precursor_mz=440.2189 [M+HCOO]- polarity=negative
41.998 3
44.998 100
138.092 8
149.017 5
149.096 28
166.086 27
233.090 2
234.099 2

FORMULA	C23H29N3O3
FRAGMENTS	41.998 CNO-
DIAGNOSTIC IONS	41.998 = cyanate
SMILES	O=C(NC1CCCC1)C1CC(=O)N(c2ccc3c(c2)CCN3C(=O)C2CCC2)C1
INSTRUMENT	Orbitrap ID-X
COLLISION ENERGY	NCE 60%
